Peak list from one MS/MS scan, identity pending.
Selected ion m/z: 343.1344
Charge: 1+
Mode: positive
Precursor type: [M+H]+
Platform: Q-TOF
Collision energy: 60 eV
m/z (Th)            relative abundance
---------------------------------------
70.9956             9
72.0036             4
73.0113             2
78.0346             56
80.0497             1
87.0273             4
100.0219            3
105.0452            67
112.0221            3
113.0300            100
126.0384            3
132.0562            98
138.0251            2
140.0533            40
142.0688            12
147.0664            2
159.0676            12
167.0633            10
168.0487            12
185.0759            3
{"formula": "C16H18N6OS", "smiles": "CCCc1nc(C)c(C(=O)NCc2ccc(-n3cncn3)nc2)s1"}
